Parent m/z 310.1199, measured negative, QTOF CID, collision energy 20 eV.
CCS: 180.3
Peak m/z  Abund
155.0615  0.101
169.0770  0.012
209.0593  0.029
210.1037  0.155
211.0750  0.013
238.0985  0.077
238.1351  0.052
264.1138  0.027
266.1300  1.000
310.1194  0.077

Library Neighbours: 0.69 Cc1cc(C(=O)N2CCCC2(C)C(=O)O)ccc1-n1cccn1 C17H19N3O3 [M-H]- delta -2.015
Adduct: [M-H]-
Formula: C17H17N3O3
Groups: carboxylic acid, amide, benzene ring, pyrimidine
Smiles: C1CCC1N(CC(=O)O)C(=O)c1cnc(-c2ccccc2)nc1
